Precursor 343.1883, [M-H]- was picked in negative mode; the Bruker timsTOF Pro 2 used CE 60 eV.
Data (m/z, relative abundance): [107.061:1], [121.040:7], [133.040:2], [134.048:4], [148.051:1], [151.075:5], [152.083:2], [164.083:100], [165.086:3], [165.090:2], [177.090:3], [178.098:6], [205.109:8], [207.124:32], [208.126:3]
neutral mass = 344.1961
precursor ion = C17H23N6O2-
fragments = 207.124 C10H15N4O-, 205.109 C10H13N4O-, 178.098 C9H12N3O-, 164.083 C8H10N3O-, 121.040 C6H5N2O-
formula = C17H24N6O2
rdbe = 9
groups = amide; phenol; aniline nitrogen; pyrrolidine; pyrazole; pyrimidine
smiles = Cc1cc(C)n(CC(=O)N2CCC(c3cc(O)nc(N(C)C)n3)C2)n1
